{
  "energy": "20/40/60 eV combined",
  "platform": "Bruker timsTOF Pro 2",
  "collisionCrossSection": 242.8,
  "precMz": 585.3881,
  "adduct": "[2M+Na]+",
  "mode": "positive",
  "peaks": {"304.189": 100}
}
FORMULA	C16H27NO3
FRAGMENTS	304.189 C16H27NNaO3+
